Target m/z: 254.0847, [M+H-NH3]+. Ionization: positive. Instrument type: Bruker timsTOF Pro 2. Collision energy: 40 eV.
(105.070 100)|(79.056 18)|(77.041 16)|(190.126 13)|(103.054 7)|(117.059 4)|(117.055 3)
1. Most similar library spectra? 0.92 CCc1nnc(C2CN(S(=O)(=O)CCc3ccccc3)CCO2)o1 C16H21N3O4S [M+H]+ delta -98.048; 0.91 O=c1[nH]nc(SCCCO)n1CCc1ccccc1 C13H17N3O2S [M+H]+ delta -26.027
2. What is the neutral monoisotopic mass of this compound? 270.1038
3. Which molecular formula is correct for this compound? C12H18N2O3S
4. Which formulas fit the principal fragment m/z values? 105.070 C8H9+; 103.054 C8H7+
5. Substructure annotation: primary amine, sulfonamide, benzene ring, morpholine
6. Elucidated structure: NCc1ccccc1CS(=O)(=O)N1CCOCC1
